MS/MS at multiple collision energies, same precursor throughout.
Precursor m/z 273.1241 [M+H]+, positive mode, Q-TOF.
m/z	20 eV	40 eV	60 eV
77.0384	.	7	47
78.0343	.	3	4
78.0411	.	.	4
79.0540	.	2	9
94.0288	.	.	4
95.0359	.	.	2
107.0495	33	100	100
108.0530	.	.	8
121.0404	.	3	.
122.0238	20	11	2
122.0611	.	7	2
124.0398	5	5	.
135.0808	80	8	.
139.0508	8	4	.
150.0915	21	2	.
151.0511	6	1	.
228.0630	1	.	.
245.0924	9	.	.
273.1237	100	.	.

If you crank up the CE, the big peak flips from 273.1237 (C15H17N2O3+) to 107.0495 (C7H7O+).
fragments: 150.0915 C9H12NO+, 135.0808 C9H11O+, 122.0238 C6H4NO2+, 107.0495 C7H7O+, 77.0384 C6H5+
formula: C15H16N2O3
smiles: CCOc1ccc(CNC(=O)c2ccc(O)nc2)cc1
